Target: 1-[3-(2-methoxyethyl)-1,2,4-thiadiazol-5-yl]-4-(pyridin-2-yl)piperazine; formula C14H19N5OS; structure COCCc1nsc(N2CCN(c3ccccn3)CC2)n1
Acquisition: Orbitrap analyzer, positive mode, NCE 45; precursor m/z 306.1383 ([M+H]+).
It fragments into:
mass	I	label
101.0164	5	C3H5N2S+
110.9895	44
121.0756	100	C7H9N2+
147.0913	54	C9H11N2+
154.0430	16	C6H8N3S+
162.1022	8	C9H12N3+
186.0694	11	C7H12N3OS+
204.0592	4
